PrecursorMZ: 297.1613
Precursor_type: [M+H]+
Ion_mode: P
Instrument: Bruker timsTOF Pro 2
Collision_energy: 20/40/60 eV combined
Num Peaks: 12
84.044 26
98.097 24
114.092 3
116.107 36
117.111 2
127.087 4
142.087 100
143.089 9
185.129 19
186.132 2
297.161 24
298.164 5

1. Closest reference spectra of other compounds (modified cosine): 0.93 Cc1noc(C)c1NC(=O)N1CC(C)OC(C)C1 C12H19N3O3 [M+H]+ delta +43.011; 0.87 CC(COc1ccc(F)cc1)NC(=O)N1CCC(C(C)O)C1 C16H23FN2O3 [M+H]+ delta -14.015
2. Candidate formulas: C15H21FN2O3 (+1.4 ppm), C12H22F2N2O4 (-2.5 ppm), C13H26FO4P (-4.2 ppm), C18H20N2O2 (+5.2 ppm), C15H24ClF3 (+7.3 ppm); 24 CHNOPSFCl formulas within 10 ppm
3. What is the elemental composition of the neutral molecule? C15H21FN2O3
4. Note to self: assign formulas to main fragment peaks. 185.129 C9H17N2O2+; 142.087 C7H12NO2+; 116.107 C6H14NO+; 98.097 C6H12N+; 84.044 C4H6NO+
5. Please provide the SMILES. CC1CN(C(=O)NCCOc2ccc(F)cc2)CC(C)O1
